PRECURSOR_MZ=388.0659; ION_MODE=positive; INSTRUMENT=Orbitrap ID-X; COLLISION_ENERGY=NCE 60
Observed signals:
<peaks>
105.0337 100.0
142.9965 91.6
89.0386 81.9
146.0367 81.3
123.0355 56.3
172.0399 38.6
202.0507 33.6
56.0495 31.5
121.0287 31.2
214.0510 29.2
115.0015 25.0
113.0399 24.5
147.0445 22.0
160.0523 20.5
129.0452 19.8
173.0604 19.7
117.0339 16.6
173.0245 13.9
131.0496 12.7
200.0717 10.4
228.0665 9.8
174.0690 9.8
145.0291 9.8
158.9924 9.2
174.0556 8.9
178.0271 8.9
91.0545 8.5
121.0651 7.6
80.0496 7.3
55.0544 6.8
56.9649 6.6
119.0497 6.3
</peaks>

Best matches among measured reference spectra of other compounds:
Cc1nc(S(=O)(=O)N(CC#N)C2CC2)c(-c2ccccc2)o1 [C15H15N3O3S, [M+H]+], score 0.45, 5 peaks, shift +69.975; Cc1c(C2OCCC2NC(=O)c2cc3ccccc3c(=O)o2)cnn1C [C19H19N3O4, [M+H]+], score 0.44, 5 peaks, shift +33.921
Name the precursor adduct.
[M+H]+
How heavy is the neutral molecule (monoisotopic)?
387.0577
Formula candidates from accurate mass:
C10H14ClF3N7O2P (-0.3 ppm), C9H10ClF4N9O2 (+1.1 ppm), C19H14FNO5S (+2.5 ppm), C14H12ClF6N3O (+3.4 ppm), C18H17Cl2F2NO2 (-4.7 ppm); 90 CHNOPSFCl formulas within 5 ppm
Proposed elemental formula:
C19H14FNO5S
Which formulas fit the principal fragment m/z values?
147.0445 C9H7O2+, 146.0367 C9H6O2+, 142.9965 C6H4FOS+, 115.0015 C5H4FS+, 56.0495 C3H6N+
Anyone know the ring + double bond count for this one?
13
What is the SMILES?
O=C(c1cc(=O)c2ccccc2o1)N1CC(S(=O)(=O)c2ccc(F)cc2)C1
